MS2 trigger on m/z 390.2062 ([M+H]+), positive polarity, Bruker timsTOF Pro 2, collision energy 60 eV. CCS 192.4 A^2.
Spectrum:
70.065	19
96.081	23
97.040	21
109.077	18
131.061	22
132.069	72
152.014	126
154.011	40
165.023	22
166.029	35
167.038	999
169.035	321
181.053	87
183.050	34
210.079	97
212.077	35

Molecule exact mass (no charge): 389.1982. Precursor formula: C20H29ClN5O+. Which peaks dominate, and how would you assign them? 210.079 C10H13ClN3+, 181.053 C9H10ClN2+, 167.038 C8H8ClN2+. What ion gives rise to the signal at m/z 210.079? C10H13ClN3+. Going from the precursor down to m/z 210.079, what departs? C10H16N2O. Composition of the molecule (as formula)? C20H28ClN5O. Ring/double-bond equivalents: 9. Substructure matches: tertiary amine; piperidine; pyrazole; pyrimidine; aryl chloride. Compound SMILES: CCn1nccc1C1OCCCC1CN1CCC(c2ncc(Cl)cn2)CC1.
